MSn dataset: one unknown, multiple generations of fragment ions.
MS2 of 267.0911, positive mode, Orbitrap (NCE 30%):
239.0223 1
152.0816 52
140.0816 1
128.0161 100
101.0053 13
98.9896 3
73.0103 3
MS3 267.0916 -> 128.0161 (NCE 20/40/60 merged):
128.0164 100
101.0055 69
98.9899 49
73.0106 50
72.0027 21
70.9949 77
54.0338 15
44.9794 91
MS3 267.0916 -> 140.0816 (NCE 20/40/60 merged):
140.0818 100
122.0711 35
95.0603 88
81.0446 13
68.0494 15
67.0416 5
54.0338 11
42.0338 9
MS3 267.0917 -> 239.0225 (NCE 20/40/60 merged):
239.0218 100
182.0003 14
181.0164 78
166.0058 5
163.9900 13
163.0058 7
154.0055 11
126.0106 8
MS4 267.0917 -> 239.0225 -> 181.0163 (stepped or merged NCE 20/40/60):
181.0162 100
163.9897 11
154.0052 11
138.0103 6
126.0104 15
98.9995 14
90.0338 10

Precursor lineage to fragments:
C11H15N4O2S+ -(C6H9N3O)-> C5H6NOS+
C11H15N4O2S+ -(C5H5NOS)-> C6H10N3O+
In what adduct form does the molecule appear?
[M+H]+
Best-fit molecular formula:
C11H14N4O2S
Structure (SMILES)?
COc1nscc1CN(C)c1nccc(CO)n1
Molecule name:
(2-{[(3-methoxy-1,2-thiazol-4-yl)methyl](methyl)amino}pyrimidin-4-yl)methanol
